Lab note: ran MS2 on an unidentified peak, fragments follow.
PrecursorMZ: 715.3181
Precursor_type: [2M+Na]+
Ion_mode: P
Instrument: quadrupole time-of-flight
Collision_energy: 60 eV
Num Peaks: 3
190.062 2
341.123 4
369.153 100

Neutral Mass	346.1641
Formula	C17H22N4O4
Rdbe	9
Smiles	CCOC(=O)C1CCCN(C(=O)CCn2nc3ccccn3c2=O)C1
